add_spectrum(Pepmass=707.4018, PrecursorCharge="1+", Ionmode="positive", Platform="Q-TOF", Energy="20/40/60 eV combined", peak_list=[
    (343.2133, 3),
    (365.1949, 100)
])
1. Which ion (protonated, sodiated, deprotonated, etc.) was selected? [2M+Na]+
2. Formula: C19H26N4O2
3. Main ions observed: 365.1949 C19H26N4NaO2+
4. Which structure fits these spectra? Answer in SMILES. CCC(C)NC(=O)c1ccc(NC(=O)c2ccn(C(C)C)n2)c(C)c1
